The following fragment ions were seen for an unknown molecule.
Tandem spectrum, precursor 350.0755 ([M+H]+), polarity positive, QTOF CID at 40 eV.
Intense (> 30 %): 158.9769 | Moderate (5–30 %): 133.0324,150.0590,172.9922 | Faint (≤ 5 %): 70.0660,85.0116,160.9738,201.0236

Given [M+H]+, one obtains M = 350.0755 - 1.0073 = 349.0682 Da.
Mass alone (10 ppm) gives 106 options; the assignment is C15H21Cl2NO2S, error +3.5 ppm, RDBE 5.
The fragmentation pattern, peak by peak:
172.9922 C8H7Cl2+, loss of C7H15NO2S
150.0590 C5H12NO2S+, loss of C10H10Cl2
133.0324 C5H9O2S+, loss of C10H13Cl2N
Our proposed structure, CC(C)(CNC1CCCS(=O)(=O)C1)c1ccc(Cl)c(Cl)c1, matches the formula C15H21Cl2NO2S.
